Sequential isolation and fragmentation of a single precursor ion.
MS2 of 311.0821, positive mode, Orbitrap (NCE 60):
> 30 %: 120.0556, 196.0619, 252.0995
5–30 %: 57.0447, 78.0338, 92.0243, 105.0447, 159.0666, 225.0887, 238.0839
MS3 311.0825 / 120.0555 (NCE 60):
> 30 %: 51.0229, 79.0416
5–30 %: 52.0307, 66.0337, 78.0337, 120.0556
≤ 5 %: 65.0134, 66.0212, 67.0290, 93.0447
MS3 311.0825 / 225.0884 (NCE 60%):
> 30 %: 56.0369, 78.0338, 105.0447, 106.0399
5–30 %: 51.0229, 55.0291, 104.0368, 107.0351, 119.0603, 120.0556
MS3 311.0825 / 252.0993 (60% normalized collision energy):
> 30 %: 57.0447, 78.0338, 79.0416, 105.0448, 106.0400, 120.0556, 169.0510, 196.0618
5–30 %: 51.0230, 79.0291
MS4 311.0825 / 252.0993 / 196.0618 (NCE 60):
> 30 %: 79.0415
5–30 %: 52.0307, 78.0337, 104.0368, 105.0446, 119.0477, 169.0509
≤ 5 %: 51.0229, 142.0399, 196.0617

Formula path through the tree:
C13H11N8S+, minus CHNS gives C12H10N7+, minus C2H4N2 gives C10H6N5+
How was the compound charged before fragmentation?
[M+H]+
Formula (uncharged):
C13H10N8S
Q: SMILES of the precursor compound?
Cn1c(Sc2ncc(C#N)c(N)n2)nnc1-c1ccncc1
